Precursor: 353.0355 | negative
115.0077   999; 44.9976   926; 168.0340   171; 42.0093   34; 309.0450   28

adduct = [M+HCOO]-
formula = C8H8N10S2
precursor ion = C9H9N10O2S2-
smiles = Cn1nnnc1Sc1ccc(Sc2nnnn2C)nn1
instrument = Orbitrap ID-X
collision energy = NCE 20%
